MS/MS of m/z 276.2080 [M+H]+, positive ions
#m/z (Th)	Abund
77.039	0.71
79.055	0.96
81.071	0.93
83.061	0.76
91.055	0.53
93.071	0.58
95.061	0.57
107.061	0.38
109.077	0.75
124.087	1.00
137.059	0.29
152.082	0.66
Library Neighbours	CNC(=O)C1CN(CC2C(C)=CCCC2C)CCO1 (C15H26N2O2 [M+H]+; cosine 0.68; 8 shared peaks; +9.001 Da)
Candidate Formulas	C13H26FN3O2 (-0.7 ppm), C14H30NO2P (-2.5 ppm), C16H25N3O (+3.5 ppm); 6 CHNOPSFCl formulas within 10 ppm
Formula	C16H25N3O
Smiles	CC(C)=CC1C(C(=O)Nc2c(C)nn(C)c2C)C1(C)C
Instrument	Bruker timsTOF Pro 2
Collision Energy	60 eV
Ccs	179.3
